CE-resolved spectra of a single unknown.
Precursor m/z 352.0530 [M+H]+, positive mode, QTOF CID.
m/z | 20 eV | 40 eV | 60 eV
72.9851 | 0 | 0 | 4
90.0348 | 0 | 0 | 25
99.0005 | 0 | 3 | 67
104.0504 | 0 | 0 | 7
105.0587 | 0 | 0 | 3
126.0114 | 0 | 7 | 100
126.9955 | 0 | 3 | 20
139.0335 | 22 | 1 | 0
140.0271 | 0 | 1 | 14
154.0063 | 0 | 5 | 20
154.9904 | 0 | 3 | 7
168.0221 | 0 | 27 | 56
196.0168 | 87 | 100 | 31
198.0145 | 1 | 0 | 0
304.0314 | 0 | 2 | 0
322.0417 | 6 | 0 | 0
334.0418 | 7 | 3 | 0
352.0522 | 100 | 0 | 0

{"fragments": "126.9955 C4H3N2OS+, 99.0005 C3H3N2S+, 90.0348 C6H4N+", "formula": "C15H14ClN3O3S", "smiles": "CC(=O)Nc1ccc(Cl)c(C(=O)Nc2nc3c(s2)COCC3)c1"}
